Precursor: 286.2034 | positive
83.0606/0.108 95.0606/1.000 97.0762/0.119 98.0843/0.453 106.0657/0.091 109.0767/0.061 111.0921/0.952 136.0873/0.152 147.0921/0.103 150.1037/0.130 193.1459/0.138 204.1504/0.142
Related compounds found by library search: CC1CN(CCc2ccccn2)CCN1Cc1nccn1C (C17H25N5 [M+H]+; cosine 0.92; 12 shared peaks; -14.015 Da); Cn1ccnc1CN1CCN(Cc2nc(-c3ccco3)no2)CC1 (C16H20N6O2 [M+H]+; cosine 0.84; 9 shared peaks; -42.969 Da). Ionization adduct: [M+H]+. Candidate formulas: C16H23N5 (+2.7 ppm), C15H28ClN3 (-3.7 ppm), C10H25F2N5O2 (-5.3 ppm), C15H27NO4 (+7.4 ppm), C13H27N5S (-9.1 ppm); 6 CHNOPSFCl formulas within 10 ppm. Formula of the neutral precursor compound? C16H23N5. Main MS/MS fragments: 111.0921 C6H11N2+, 98.0843 C5H10N2+, 95.0606 C5H7N2+. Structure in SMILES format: Cn1ccnc1CN1CCN(CCc2ccccn2)CC1. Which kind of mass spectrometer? Bruker timsTOF Pro 2. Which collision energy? 40 eV. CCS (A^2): 167.7.
